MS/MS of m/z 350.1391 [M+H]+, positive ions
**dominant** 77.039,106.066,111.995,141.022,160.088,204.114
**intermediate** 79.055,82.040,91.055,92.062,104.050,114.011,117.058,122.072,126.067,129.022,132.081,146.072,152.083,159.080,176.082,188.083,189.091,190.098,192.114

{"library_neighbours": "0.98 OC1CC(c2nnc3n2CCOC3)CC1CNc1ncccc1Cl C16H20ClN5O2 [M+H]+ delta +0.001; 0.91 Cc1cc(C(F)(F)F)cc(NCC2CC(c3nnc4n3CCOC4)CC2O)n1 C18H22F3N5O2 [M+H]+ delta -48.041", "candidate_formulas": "C16H20ClN5O2 (+3.6 ppm), C13H24Cl2F3N3 (+5.4 ppm), C11H20ClF4N5O (+7.4 ppm); 70 CHNOPSFCl formulas within 10 ppm", "formula": "C16H20ClN5O2", "fragments": "190.098 C10H12N3O+, 152.083 C7H10N3O+, 141.022 C6H6ClN2+, 126.067 C5H8N3O+, 111.995 C5H3ClN+, 82.040 C3H4N3+, 79.055 C6H7+, 77.039 C6H5+", "smiles": "OC1CC(c2nnc3n2CCOC3)CC1CNc1ccc(Cl)cn1", "instrument": "Bruker timsTOF Pro 2", "collision_energy": "60 eV", "ccs": "180.2"}
